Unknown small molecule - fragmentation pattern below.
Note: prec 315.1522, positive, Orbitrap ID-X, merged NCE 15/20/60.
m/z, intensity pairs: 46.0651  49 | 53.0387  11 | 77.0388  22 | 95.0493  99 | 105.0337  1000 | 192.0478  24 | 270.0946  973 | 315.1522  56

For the [M+H]+ case the neutral comes to 315.1522 - 1.0073 = 314.1449 Da.
18 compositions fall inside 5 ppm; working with C18H22N2OS (-1.1 ppm; RDBE 9).
Diagnostic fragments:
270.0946 C16H16NOS+, loss of dimethylamine or ethylamine (C2H7N)
105.0337 C7H5O+, loss of C11H18N2S; benzoyl
46.0651 C2H8N+, loss of C16H15NOS
It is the C18H22N2OS compound drawn as CN(C)Cc1sc2c(c1NC(=O)c1ccccc1)CCCC2.
